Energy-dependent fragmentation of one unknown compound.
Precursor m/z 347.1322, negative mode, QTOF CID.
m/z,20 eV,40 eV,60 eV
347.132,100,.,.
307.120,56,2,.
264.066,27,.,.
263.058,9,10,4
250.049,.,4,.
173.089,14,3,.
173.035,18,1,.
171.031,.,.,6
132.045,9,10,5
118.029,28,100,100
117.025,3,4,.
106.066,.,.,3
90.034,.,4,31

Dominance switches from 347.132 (C17H17F2N4O2-) to 118.029 (C7H4NO-) across the collision energy range.
- Precursor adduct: [M-H]-
- Proposed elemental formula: C17H18F2N4O2
- Name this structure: N-[(1,3-benzoxazol-2-yl)methyl]-5-(difluoromethyl)-1-(2-methylpropyl)-1H-pyrazole-4-carboxamide
- Connectivity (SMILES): CC(C)Cn1ncc(C(=O)NCc2nc3ccccc3o2)c1C(F)F
